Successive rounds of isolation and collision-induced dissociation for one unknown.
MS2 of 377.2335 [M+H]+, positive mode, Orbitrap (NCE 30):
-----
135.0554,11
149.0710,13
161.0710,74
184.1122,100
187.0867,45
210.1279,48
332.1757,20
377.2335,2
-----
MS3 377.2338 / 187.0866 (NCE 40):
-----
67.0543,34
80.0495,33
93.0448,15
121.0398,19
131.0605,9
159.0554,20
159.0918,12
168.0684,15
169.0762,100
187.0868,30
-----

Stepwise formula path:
C23H29N4O+, minus C12H18N2 gives C11H11N2O+
{"formula": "C23H28N4O", "smiles": "c1ccc2c(C3CCN(c4ncccc4C(=O)N(C)C)CC3)c[nH]c2c1CC"}
